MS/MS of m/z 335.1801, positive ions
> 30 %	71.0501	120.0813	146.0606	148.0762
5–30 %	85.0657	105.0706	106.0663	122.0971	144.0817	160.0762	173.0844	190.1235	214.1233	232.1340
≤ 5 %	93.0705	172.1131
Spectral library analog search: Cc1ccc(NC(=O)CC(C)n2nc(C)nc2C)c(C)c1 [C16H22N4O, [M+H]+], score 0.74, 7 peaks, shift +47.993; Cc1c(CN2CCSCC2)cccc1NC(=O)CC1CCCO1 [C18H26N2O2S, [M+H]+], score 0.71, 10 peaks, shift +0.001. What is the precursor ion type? [M+H]+. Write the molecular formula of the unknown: C18H26N2O2S. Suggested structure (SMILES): Cc1ccc(CN2CCSCC2)cc1NC(=O)CC1CCCO1. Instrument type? Bruker timsTOF Pro 2. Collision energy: 40 eV. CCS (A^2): 185.7.
